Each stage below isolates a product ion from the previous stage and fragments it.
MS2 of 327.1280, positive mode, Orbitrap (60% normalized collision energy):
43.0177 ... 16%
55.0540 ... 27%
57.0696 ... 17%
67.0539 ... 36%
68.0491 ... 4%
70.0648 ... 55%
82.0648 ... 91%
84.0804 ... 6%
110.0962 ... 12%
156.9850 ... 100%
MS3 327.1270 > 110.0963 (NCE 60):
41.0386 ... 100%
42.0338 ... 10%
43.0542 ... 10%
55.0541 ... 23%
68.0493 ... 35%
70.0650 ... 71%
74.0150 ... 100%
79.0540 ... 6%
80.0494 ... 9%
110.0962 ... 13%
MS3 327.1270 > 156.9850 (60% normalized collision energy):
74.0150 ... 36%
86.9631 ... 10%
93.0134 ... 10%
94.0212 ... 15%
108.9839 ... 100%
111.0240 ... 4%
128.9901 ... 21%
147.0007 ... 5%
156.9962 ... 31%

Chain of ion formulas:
C16H21ClFN2O2+ -(C9H9ClFNO2)-> C7H12N+
C16H21ClFN2O2+ -(C9H18N2O)-> C7H3ClFO+
{"adduct": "[M+H]+", "formula": "C16H20ClFN2O2", "smiles": "O=C(NC1CCN(C2CCOCC2)C1)c1ccc(F)cc1Cl", "name": "2-Chloro-4-fluoro-N-[1-(oxan-4-yl)pyrrolidin-3-yl]benzamide"}
